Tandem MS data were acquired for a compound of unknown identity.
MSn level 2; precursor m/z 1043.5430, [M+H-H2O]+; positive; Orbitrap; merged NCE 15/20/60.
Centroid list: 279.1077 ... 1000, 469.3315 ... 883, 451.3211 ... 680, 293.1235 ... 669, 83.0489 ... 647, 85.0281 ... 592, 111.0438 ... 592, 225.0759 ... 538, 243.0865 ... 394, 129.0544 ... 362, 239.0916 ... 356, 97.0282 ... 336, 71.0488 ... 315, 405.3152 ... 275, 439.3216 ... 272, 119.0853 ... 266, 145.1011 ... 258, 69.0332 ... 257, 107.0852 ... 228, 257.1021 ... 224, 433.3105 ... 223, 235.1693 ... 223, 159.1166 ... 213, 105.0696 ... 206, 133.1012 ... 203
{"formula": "C52H84O22", "class": "Triterpenoids", "smiles": "C1(C)OC(OC2C(O)COC(OC3C(C)OC(OC4C(OC(=O)C56CCC(C)(C)CC5C5=CCC7C8(C)CC(O)C(O)C(C)(CO)C8C(O)CC7(C)C5(C)CC6)OCC(O)C4O)C(O)C3O)C2O)C(O)C(O)C1O"}
